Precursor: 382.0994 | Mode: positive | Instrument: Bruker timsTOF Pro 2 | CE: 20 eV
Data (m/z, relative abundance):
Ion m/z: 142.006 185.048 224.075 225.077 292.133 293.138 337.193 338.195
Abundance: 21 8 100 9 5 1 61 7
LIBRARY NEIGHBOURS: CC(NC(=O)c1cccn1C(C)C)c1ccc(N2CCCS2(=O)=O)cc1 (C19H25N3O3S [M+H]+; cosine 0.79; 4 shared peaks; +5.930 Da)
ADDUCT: [M+H]+
FORMULA: C17H20ClN3O3S
PRECURSOR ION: C17H21ClN3O3S+
FRAGMENTS: 224.075 C11H14NO2S+; 185.048 C8H10ClN2O+; 142.006 C6H5ClNO+
RDBE: 9
SMILES: CC(NC(=O)c1cc(Cl)cn1C)c1ccc(N2CCCS2(=O)=O)cc1
NAME: 4-chloro-N-{1-[4-(1,1-dioxo-1lambda6,2-thiazolidin-2-yl)phenyl]ethyl}-1-methyl-1H-pyrrole-2-carboxamide
